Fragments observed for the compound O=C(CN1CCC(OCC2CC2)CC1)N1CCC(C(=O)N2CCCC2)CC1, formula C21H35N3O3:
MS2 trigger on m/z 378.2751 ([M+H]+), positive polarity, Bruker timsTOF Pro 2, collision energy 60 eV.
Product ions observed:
mz=98.097 int=1000 = C6H12N+ | mz=114.092 int=297 = C6H12NO+ | mz=96.081 int=230 = C6H10N+ | mz=70.066 int=181 = C4H8N+ | mz=168.139 int=96 = C10H18NO+ | mz=195.150 int=37 = C11H19N2O+ | mz=112.076 int=35 = C6H10NO+ | mz=166.123 int=29 = C10H16NO+
Collision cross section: 198.8
